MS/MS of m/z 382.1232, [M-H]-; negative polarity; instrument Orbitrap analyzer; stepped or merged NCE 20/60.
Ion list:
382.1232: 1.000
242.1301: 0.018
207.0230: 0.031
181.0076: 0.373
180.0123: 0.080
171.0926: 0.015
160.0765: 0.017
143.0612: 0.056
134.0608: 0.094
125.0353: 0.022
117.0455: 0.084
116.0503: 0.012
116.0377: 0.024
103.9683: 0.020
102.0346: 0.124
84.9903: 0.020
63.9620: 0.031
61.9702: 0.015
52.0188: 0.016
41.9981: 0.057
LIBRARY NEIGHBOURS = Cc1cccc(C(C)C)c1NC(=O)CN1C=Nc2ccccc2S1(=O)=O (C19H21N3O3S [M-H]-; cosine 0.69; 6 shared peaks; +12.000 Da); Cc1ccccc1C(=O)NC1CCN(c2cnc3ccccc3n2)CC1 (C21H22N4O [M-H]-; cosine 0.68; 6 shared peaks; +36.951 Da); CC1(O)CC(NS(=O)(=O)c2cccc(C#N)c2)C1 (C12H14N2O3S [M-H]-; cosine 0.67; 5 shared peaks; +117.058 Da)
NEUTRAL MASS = 383.1304
FORMULA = C20H21N3O3S
PRECURSOR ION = C20H20N3O3S-
FRAGMENTS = 181.0076 C7H5N2O2S-; 134.0608 C8H8NO-; 102.0346 C7H4N-
SMILES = Cc1ccc(C(=O)N2CCC(N=C3NS(=O)(=O)c4ccccc43)CC2)cc1
